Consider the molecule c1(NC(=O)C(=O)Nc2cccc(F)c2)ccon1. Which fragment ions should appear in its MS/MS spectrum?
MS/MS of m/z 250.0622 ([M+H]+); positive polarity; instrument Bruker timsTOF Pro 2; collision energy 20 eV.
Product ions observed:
large (30-100%): 111.019 [C4H3N2O2+]; 138.036 [C7H5FNO+]
medium (5-30%): 85.041 [C3H5N2O+]; 112.056 [C6H7FN+]; 134.060; 146.060; 250.063 [C11H9FN3O3+]; 110.040 [C6H5FN+]; 135.045
small (0-5%): 95.030 [C6H4F+]; 81.071
Collision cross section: 156.0
